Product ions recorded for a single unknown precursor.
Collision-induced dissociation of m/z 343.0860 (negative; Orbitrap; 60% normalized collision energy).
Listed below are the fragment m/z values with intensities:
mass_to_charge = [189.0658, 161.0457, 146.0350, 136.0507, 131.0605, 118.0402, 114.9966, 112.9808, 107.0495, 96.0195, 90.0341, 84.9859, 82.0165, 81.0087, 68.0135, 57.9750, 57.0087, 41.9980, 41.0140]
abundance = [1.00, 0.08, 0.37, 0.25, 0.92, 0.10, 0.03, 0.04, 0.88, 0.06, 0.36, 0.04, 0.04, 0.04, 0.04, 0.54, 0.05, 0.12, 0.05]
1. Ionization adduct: [M-H]-
2. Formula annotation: C16H16N4O3S
3. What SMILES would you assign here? C(=O)(COc1cccc(C)c1)NC(=S)NNC(=O)c1ccncc1
